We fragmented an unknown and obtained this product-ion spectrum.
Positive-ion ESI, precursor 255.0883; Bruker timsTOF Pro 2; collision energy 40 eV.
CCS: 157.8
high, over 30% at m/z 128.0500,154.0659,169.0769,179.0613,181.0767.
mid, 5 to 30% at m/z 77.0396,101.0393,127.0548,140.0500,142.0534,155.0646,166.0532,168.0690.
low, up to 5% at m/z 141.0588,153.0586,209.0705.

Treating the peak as [M+H]+ leaves a neutral of 255.0883 - 1.0073 = 254.0810 Da.
Entry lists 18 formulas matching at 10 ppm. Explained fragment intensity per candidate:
C10H11FN4O3 -1.9 ppm, 49%
C13H10N4O2 +2.6 ppm, 96%
C8H16FN2O4P -8.5 ppm, 49%
Given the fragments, C13H10N4O2 is the most plausible formula (+2.6 ppm; RDBE 11).
Fragments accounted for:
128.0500 C9H6N+, loss of C4H5N3O2
77.0396 C6H5+, loss of C7H6N4O2; phenyl
Possible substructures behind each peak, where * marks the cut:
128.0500 *c1ccc2ncccc2c1
Result: 5-methyl-1-(quinolin-6-yl)-1H-1,2,3-triazole-4-carboxylic acid | C13H10N4O2 | Cc1c(C(=O)O)nnn1-c1ccc2ncccc2c1
